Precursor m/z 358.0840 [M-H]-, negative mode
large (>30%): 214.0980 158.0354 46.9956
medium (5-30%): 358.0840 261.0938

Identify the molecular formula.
C15H16F3N3O2S
Which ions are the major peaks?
261.0938 C13H15N3OS-, 214.0980 C12H12N3O-, 158.0354 C8H4N3O-, 46.9956 CH3S-
Proposed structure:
CSCC(C)(C)C(=O)Nc1ccc(-c2noc(C(F)(F)F)n2)cc1
Instrument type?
Orbitrap ID-X
Collision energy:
NCE 30%
